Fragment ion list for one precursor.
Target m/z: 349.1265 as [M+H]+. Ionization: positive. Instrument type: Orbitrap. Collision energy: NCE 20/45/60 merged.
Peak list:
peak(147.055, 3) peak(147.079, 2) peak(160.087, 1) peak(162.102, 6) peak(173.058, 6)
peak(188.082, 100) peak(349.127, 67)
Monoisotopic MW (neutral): 348.1198
Parent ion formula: C17H16F3N4O+
Annotated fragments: 188.082 C10H10N3O+, 162.102 C9H12N3+
Identify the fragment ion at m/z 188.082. C10H10N3O+
Deduce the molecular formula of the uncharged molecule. C17H15F3N4O
Tentative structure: Cc1nc2cc(NC(=O)Nc3cccc(C(F)(F)F)c3)ccc2n1C
Compound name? N-(1,2-dimethyl-1H-benzimidazol-5-yl)-N'-[3-(trifluoromethyl)phenyl]urea
